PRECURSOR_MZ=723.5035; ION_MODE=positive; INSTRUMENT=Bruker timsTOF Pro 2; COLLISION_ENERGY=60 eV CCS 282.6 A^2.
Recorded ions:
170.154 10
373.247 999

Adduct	[2M+Na]+
Formula	C20H34N2O3
Smiles	CC1(C)CN(C(=O)CNC(=O)CCC2CCCC2)CC2(CCCC2)O1
